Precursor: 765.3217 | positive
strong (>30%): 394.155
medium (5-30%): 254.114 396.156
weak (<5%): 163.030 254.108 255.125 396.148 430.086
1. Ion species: [2M+Na]+
2. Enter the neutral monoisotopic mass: 371.1667
3. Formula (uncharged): C20H25N3O2S
4. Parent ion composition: C40H50N6NaO4S2+
5. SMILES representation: CC(NC(=O)c1ccc(C(C)(C)C)cc1)C(=O)Nc1nc(C2CC2)cs1
6. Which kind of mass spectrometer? Bruker timsTOF Pro 2
7. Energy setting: 60 eV
8. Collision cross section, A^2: 281.2
